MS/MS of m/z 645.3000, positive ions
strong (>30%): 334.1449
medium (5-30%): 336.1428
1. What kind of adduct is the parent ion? [2M+Na]+
2. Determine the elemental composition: C16H25NO3S
3. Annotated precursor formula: C32H50N2NaO6S2+
4. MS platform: Bruker timsTOF Pro 2
5. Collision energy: 20 eV
6. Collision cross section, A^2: 263.0
